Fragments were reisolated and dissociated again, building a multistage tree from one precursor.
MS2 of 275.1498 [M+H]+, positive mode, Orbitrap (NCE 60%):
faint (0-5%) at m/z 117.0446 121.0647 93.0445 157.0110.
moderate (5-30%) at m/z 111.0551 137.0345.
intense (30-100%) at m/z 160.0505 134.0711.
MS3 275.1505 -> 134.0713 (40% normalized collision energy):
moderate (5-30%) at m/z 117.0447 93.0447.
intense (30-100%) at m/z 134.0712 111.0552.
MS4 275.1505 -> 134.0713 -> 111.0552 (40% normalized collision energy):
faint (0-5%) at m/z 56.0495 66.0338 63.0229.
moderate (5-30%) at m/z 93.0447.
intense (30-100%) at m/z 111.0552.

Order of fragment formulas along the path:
C14H19N4O2+ -(C7H11NO2)-> C7H8N3+
formula: C14H18N4O2
smiles: CC1(NC(=O)Nc2ccn3ccnc3c2)CCCOC1
